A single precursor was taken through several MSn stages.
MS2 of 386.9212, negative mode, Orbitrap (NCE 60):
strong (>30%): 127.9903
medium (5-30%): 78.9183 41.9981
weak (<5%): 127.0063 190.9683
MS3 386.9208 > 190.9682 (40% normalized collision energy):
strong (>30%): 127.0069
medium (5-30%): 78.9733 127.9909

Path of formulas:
C13H9BrClN2O3S- -(C8H5BrO)-> C5H4ClN2O2S-
Adduct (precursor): [M-H]-. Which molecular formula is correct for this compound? C13H10BrClN2O3S. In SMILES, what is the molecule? O=C(Cc1ccc(Br)cc1)NS(=O)(=O)c1ccc(Cl)cn1.
